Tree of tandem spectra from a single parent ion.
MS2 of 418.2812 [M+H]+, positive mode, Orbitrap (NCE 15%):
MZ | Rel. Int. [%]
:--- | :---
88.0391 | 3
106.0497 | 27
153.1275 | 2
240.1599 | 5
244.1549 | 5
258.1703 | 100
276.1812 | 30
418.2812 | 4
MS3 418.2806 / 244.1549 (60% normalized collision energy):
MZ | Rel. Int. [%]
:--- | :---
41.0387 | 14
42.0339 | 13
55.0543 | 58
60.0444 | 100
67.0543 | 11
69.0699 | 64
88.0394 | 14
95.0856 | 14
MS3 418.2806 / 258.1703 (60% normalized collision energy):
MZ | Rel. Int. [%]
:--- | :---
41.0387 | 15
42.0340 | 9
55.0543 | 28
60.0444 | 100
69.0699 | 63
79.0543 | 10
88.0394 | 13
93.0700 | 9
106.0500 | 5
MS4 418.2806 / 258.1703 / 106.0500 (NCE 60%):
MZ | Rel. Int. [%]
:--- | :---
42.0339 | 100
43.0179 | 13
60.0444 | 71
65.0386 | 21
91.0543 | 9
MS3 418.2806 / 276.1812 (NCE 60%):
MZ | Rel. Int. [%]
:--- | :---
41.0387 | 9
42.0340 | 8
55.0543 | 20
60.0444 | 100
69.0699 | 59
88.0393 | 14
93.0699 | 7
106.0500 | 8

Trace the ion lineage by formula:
C21H40NO7+, minus C9H18O3 gives C12H22NO4+
C21H40NO7+, minus C8H16O3 gives C13H24NO4+, minus C10H16O gives C3H8NO3+
C21H40NO7+, minus C8H14O2 gives C13H26NO5+
Formula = C21H39NO7
Class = Amino acids, peptides, and analogues
Smiles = CC(C)CCCCC(CC(=O)NC(CO)C(=O)O)OC(=O)CC(O)CCC(C)C
